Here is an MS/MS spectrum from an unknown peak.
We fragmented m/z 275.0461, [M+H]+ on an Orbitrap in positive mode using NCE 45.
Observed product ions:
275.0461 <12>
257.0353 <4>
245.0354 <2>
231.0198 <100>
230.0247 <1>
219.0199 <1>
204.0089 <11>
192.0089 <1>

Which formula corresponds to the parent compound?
C11H9F3N2OS
Structural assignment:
OC1CN(c2nc3cc(C(F)(F)F)ccc3s2)C1
